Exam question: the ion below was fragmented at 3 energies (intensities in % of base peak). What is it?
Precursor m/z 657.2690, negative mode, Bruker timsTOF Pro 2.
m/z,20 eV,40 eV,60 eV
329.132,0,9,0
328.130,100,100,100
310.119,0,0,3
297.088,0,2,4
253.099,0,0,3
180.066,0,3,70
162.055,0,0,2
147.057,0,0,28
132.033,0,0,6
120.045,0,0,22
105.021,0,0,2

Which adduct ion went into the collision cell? [2M-H]-. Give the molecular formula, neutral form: C17H19N3O4. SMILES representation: Cn1cc(-c2ccoc2C(=O)NC2CC3CC(C(=O)O)CC32)cn1. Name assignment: rac-(1R,5R,6S)-6-[3-(1-methyl-1H-pyrazol-4-yl)furan-2-amido]bicyclo[3.2.0]heptane-3-carboxylic acid.
